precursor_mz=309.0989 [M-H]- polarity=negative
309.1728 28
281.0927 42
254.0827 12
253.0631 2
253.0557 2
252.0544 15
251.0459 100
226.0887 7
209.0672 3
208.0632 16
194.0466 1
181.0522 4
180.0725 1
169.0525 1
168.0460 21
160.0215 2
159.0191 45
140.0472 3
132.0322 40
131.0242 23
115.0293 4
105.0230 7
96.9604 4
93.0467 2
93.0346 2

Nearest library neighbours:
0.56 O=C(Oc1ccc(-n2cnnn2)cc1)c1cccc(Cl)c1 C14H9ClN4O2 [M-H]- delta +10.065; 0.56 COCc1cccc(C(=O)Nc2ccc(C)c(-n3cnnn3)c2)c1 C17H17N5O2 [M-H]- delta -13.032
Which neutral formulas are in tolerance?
C16H14N4O3 (-1.3 ppm), C11H23ClN4S2 (+2.9 ppm), C14H19N2O4P (-6.7 ppm), C12H22O7S (-7.9 ppm); 43 CHNOPSFCl formulas within 10 ppm
Q: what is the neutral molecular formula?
C16H14N4O3
Best-matching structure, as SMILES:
CCOc1ccc(C(=O)Oc2ccc(-n3cnnn3)cc2)cc1
Which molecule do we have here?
4-(1H-1,2,3,4-tetrazol-1-yl)phenyl 4-ethoxybenzoate
Instrument:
Bruker timsTOF Pro 2
Collision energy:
stepped 20/40/60 eV
Collision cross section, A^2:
177.4
